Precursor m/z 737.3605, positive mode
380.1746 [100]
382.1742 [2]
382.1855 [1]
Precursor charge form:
[2M+Na]+
Q: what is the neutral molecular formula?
C20H24FN3O2
Product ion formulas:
380.1746 C20H24FN3NaO2+
What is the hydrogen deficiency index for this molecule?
10
Which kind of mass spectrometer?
Bruker timsTOF Pro 2
Which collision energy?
20 eV
CCS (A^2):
252.1
